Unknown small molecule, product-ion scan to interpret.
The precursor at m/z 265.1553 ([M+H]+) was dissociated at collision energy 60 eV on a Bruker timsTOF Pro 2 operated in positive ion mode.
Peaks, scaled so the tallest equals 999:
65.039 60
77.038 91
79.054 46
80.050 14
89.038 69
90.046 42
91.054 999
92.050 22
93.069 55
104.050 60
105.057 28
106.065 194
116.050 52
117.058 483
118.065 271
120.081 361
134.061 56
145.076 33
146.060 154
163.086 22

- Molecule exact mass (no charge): 264.1474
- Calculated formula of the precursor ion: C14H21N2O3+
- Fragment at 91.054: C7H7+
- Fingerprint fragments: 77.038 = phenyl
- What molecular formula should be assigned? C14H20N2O3
- RDBE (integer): 6
- Groups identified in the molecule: ester; amide; methoxy; aniline nitrogen; benzene ring
- Candidate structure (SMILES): COC(=O)CNc1ccc(C(=O)NC(C)C)cc1C
